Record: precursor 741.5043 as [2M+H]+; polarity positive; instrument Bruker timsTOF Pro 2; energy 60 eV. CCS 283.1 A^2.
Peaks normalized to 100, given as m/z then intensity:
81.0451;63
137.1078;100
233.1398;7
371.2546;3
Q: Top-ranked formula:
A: C20H30N6O
Q: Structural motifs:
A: amide; tertiary amine; piperazine; pyrazole
Q: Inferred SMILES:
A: C(C)(C)(C)n1cc(CN2CCN(C(=O)c3[nH]nc4c3CCCC4)CC2)cn1
Q: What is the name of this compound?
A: 3-{4-[(1-tert-butyl-1H-pyrazol-4-yl)methyl]piperazine-1-carbonyl}-4,5,6,7-tetrahydro-2H-indazole
